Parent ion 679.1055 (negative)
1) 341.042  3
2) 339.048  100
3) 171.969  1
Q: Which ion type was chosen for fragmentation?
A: [2M-H]-
Q: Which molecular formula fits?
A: C14H16N2O4S2
Q: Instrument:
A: Bruker timsTOF Pro 2
Q: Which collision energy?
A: 40 eV
Q: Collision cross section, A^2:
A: 236.9
